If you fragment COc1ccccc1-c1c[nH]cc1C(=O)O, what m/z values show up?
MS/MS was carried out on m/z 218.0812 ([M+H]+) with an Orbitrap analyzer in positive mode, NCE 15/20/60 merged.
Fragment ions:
mz,intensity,formula
102.046,82,
115.054,42,
129.057,49,C9H7N+
130.041,32,
130.065,35,C9H8N+
142.041,90,C10H6O+
145.065,30,
157.052,84,C10H7NO+
172.076,70,C11H10NO+
174.091,55,C11H12NO+
185.047,307,C11H7NO2+
200.071,999,C12H10NO2+
